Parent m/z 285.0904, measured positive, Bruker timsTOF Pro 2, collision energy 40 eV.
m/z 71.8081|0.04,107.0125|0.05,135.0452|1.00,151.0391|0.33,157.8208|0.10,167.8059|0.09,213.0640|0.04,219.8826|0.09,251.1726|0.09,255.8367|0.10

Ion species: [M+H]+. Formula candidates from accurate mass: C12H16N2O4S (+0.2 ppm), C13H12N6S (-4.5 ppm), C11H19F2O2PS (+7.0 ppm), C12H16F4OS (-9.4 ppm); 44 CHNOPSFCl formulas within 10 ppm. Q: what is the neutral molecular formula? C12H16N2O4S. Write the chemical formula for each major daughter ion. 135.0452 C8H7O2+; 107.0125 C6H3O2+. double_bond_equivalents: 6. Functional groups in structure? primary amine, sulfonamide, benzene ring, pyrrolidine. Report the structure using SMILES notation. O1CCOc2cc(S(=O)(=O)N3CCC(N)C3)ccc21.
